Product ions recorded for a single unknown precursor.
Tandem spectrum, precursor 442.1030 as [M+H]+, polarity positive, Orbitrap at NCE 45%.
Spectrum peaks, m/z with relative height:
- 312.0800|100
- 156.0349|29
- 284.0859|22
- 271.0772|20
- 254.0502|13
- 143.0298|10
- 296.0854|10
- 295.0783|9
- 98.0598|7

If [M+H]+ is correct, the neutral compound is 442.1030 - 1.0073 = 441.0957 Da.
138 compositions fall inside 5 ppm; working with C22H17F2N3O3S (-0.3 ppm; RDBE 15).
Fragment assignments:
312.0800 C16H14N3O2S+, loss of C6H4F2O
296.0854 C16H14N3OS+, loss of C6H4F2O2
143.0298 C7H5F2O+, loss of C15H13N3O2S
Pieces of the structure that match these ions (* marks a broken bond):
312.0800 *CC(=O)Nc1cccc(-c2csc3nc(C)c(C)c(=O)n23)c1
143.0298 *COc1ccc(F)cc1F
Compound: Cc1nc2scc(-c3cccc(NC(=O)COc4ccc(F)cc4F)c3)n2c(=O)c1C; Formula: C22H17F2N3O3S
